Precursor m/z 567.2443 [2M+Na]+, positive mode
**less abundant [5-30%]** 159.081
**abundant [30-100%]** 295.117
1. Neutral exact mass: 272.1273
2. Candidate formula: C14H16N4O2
3. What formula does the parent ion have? C28H32N8NaO4+
4. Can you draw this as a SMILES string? c1(=O)c(C#N)c(C)ccn1Cc1noc(CC(C)C)n1
5. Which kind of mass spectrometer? Bruker timsTOF Pro 2
6. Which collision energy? 40 eV
7. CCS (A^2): 282.6
